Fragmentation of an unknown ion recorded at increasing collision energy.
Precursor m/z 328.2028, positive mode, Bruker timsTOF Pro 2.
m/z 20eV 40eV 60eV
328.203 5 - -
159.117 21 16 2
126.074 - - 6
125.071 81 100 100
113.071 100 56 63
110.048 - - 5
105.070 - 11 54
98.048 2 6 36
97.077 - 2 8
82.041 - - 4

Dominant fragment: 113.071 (C5H9N2O+) at low energy, 125.071 (C6H9N2O+) at high energy.
adduct: [M+H]+
fragments: 159.117 C12H15+, 125.071 C6H9N2O+, 113.071 C5H9N2O+, 105.070 C8H9+, 98.048 C4H6N2O+
formula: C19H25N3O2
smiles: COc1nn(C)cc1CNC(=O)C1(c2ccccc2C)CCCC1
